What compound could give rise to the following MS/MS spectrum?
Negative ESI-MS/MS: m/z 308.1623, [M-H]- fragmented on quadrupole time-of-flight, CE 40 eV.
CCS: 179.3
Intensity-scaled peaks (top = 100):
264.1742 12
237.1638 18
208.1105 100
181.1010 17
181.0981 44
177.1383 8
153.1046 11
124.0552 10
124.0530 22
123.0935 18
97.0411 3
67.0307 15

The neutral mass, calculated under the [M-H]- assumption, is 308.1623 + 1.0073 = 309.1696 Da.
A 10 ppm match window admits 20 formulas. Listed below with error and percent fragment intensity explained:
C15H23N3O4 +2.3 ppm, 100%
C10H24ClN7O2 +5.1 ppm, 92%
C9H24N7O3P +5.7 ppm, 100%
Result: C15H23N3O4 (+2.3 ppm, RDBE 6). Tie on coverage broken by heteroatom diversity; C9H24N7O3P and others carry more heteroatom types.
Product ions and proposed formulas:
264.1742 C14H22N3O2-, loss of carbon dioxide (CO2)
208.1105 C10H14N3O2-, loss of C5H8O2
153.1046 C8H13N2O-, loss of C7H9NO3
124.0552 C7H8O2-, loss of C8H14N3O2
124.0530 C5H6N3O-, loss of C10H16O3
123.0935 C7H11N2-, loss of C8H11NO4
67.0307 C3H3N2-, loss of C12H19NO4
The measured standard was 2-[1-(1-tert-butyl-1H-pyrazol-4-yl)-N-(oxan-4-yl)formamido]acetic acid (C15H23N3O4), SMILES CC(C)(C)n1cc(C(=O)N(CC(=O)O)C2CCOCC2)cn1.
